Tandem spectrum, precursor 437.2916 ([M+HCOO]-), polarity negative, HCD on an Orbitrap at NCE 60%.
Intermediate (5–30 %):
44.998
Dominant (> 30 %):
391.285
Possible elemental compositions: C24H40O4 (+1.9 ppm), C22H45FS2 (-3.2 ppm), C18H41N4O3P (+4.5 ppm); 10 CHNOPSFCl formulas within 5 ppm
From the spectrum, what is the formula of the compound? C24H40O4
Chemical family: Lipids and lipid-like molecules > Steroids and steroid derivatives > Bile acids, alcohols and derivatives
Proposed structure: CC(CCC(=O)O)C1CCC2C3C(O)CC4CC(O)CCC4(C)C3CCC12C
